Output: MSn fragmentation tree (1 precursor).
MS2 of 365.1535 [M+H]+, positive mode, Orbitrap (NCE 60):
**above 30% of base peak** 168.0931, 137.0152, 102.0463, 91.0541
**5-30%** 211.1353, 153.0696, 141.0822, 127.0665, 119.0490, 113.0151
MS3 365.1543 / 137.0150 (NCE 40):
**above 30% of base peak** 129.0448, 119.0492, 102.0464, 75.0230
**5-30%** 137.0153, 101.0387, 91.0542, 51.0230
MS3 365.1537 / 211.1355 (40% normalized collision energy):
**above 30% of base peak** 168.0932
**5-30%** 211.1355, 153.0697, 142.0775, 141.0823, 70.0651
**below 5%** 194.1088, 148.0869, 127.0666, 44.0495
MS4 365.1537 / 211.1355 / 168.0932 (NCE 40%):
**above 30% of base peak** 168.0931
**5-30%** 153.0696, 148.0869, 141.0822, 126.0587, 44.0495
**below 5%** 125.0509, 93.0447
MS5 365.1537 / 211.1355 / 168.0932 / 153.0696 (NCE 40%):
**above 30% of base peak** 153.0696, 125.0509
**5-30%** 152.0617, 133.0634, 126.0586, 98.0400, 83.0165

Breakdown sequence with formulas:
C18H23ClFN4O+, minus C10H17FN4O gives C8H6Cl+
C18H23ClFN4O+, minus C8H7ClO gives C10H16FN4+, minus C2H5N gives C8H11FN3+, minus CH3 gives C7H8FN3+
What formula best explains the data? C18H22ClFN4O
Translate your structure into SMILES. OCC(c1ccc(Cl)cc1)N1CCN(c2ncnc(CC)c2F)CC1
